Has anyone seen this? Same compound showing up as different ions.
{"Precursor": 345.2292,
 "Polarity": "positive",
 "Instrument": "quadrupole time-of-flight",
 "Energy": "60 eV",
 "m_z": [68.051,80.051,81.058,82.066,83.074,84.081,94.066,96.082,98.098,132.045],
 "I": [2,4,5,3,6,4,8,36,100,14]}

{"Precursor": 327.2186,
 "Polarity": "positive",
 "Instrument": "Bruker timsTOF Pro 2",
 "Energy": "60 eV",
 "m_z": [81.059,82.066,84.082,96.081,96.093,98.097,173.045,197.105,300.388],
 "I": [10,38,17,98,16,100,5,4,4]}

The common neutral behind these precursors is 344.2219 from 345.2292 as [M+H]+, 344.2219 from 327.2186 as [M+H-H2O]+.
Formula: C19H28N4O2
Fragments: from the [M+H]+ precursor, 132.045 C8H6NO+; 98.098 C6H12N+; 96.082 C6H10N+; 94.066 C6H8N+; 83.074 C5H9N+
Smiles: CN(C)CC1CCN(CC(=O)Nc2ccccc2C(=O)NC2CC2)C1
